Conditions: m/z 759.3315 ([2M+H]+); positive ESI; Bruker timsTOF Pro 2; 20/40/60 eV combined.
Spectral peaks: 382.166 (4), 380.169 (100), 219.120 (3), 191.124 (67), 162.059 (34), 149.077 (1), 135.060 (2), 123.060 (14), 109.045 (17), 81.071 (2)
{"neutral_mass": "379.1617", "precursor_ion": "C40H53F2N2O6S2+", "formula": "C20H26FNO3S", "groups": "amide, sulfone, benzene ring, pyrrolidine, aryl fluoride", "smiles": "O=C(N1CC2CCS(=O)(=O)C2C1)C1(Cc2cccc(F)c2)CCCCC1"}
